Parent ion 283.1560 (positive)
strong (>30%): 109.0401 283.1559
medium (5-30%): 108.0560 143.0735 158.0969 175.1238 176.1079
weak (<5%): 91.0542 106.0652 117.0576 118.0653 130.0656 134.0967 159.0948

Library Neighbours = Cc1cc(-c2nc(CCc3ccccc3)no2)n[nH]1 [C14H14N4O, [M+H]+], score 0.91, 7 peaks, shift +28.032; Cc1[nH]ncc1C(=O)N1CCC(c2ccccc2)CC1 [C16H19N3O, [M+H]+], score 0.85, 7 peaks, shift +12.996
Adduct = [M+H]+
Formula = C16H18N4O
Fragments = 175.1238 C11H15N2+, 109.0401 C5H5N2O+
Smiles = c1ccccc1CC(C)(C)c1noc(-c2cc(C)[nH]n2)n1
Instrument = Bruker timsTOF Pro 2
Collision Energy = 20/40/60 eV combined
Ccs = 165.0
